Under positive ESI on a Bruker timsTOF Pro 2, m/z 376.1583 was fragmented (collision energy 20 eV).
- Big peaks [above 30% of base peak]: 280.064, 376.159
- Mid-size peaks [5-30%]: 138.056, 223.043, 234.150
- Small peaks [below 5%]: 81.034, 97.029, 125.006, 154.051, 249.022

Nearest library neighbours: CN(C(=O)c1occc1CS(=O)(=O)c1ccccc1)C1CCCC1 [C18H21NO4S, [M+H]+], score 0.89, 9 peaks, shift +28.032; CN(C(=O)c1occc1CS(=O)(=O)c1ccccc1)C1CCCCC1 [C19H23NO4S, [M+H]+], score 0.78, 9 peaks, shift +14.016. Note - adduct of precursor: [M+H]+. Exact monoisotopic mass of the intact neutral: 375.1504. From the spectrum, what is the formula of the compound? C20H25NO4S. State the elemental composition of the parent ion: C20H26NO4S+. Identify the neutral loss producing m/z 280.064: C7H12. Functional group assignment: amide; sulfone; benzene ring; furan. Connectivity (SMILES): C1CC(C)CCC1N(C)C(=O)c1occc1CS(=O)(=O)c1ccccc1. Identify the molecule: 3-[(benzenesulfonyl)methyl]-N-methyl-N-(4-methylcyclohexyl)furan-2-carboxamide.
